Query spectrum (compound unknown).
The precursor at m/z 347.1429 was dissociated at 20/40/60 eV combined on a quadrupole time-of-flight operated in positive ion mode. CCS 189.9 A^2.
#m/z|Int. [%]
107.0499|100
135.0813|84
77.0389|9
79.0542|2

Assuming [M+H]+, subtracting the adduct gives 347.1429 - 1.0073 = 346.1356 Da for the neutral.
Of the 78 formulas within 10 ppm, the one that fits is C18H22N2O3S (+1.5 ppm, RDBE 9).
Peak-by-peak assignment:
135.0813 C9H11O+, loss of C9H12N2O2S
107.0499 C7H7O+, loss of C11H16N2O2S; hydroxybenzyl
77.0389 C6H5+, loss of C12H18N2O3S; phenyl
Structural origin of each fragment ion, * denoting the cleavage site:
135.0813 *Cc1ccc(OCC)cc1
77.0389 *c1ccc(*)cc1
Pretty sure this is c1cscc1C(=O)NCCC(=O)N(C)Cc1ccc(OCC)cc1 - formula checks out as C18H22N2O3S.
